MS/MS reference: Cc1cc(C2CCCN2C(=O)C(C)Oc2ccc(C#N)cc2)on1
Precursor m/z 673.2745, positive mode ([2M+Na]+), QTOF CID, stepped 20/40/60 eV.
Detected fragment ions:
> 30 %:
348.1314
5–30 %:
188.0810
≤ 5 %:
145.0404	150.0912
